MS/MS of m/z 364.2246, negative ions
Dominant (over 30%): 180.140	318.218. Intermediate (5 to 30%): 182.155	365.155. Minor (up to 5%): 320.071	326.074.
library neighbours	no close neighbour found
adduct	[M+HCOO]-
formula	C18H29N3O2
fragments	318.218 C18H28N3O2-; 182.155 C11H20NO-; 180.140 C11H18NO-
smiles	CC1CCC(O)C(C2CCCN2C(=O)NCc2cccn2C)C1
instrument	Bruker timsTOF Pro 2
collision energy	20/40/60 eV combined
ccs	186.1
